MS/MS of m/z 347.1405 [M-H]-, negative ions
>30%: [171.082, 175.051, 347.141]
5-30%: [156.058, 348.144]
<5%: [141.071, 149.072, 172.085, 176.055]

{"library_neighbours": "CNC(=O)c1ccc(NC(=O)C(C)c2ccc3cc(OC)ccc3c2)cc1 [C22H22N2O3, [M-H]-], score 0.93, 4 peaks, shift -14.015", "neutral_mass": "348.1474", "formula": "C21H20N2O3", "smiles": "C(C(=O)Nc1ccc(C(N)=O)c(C)c1)c1cccc2ccc(OC)cc12", "instrument": "Bruker timsTOF Pro 2", "collision_energy": "20 eV", "ccs": "188.4"}
